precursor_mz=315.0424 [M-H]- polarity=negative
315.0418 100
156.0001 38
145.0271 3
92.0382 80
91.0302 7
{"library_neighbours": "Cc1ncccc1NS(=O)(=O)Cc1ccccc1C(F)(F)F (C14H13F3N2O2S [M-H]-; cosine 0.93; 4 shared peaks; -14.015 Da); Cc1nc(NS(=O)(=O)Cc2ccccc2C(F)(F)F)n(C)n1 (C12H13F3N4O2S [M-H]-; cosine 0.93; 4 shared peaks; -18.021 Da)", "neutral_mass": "316.0493", "formula": "C13H11F3N2O2S", "name": "N-(pyridin-4-yl)-1-[2-(trifluoromethyl)phenyl]methanesulfonamide", "smiles": "c1(C(F)(F)F)ccccc1CS(=O)(=O)Nc1ccncc1", "instrument": "Bruker timsTOF Pro 2", "collision_energy": "20/40/60 eV combined", "ccs": "160.9"}
